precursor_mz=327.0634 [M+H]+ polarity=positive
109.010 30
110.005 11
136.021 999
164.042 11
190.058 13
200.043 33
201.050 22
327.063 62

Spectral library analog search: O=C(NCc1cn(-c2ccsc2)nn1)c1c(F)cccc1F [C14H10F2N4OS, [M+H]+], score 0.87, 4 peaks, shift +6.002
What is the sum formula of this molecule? C12H9F3N6S
Proposed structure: FC(F)(F)c1ccnc(NCc2cn(-c3cccs3)nn2)n1
MS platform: Orbitrap ID-X
CE: 20% (normalized)
